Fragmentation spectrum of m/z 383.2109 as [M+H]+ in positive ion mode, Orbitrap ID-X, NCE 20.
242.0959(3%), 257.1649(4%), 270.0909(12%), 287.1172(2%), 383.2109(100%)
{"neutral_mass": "382.2039", "candidate_formulas": "C18H30N4O3S (-0.6 ppm), C11H24F6N8 (+2.1 ppm), C20H31ClF4 (-3.7 ppm), C19H31N2O4P (+3.9 ppm), C18H33ClF2N2S (+4.0 ppm); 27 CHNOPSFCl formulas within 5 ppm", "formula": "C18H30N4O3S", "rdbe": "6", "groups": "amide; sulfonamide; piperidine; imidazole", "smiles": "CCn1cnc(S(=O)(=O)N2CCC(C(=O)NC3CCCCCC3)CC2)c1"}
